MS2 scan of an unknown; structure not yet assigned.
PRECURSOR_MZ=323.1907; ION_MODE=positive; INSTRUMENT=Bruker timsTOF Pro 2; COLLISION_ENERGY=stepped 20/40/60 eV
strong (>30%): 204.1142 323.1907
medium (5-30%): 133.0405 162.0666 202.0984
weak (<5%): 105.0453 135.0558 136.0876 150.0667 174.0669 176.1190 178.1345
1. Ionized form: [M+H]+
2. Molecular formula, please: C16H26N4OS
3. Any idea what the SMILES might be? N(C(=O)NC(CC)CSC)c1ccc(N2CCCC2)nc1C
4. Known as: 1-[2-methyl-6-(pyrrolidin-1-yl)pyridin-3-yl]-3-[1-(methylsulfanyl)butan-2-yl]urea
